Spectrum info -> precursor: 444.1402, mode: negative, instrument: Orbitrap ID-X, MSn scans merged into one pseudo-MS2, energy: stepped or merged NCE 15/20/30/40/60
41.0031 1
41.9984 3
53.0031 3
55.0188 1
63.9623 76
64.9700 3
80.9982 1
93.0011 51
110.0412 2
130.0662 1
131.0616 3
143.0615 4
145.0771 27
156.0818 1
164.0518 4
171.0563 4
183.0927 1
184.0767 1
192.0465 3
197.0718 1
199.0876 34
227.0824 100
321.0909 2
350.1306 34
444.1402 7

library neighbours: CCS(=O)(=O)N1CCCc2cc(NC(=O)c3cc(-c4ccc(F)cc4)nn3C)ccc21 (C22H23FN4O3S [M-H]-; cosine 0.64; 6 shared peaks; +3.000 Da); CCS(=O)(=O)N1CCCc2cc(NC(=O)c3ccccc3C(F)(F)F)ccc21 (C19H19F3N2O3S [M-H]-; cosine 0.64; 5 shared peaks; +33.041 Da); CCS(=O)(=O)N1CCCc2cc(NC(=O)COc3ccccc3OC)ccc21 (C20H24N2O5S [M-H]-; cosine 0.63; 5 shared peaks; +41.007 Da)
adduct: [M-H]-
neutral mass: 445.1472
candidate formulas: C22H24FN3O4S (+0.7 ppm), C21H22F2N5O2P (-1.0 ppm), C14H29Cl2F4N5S (+4.0 ppm); 115 CHNOPSFCl formulas within 5 ppm
formula: C22H24FN3O4S
groups: amide, lactam, aniline nitrogen, sulfonamide, benzene ring, aryl fluoride
smiles: CCS(=O)(=O)N1CCCc2cc(NC(=O)C3CC(=O)N(c4ccc(F)cc4)C3)ccc21
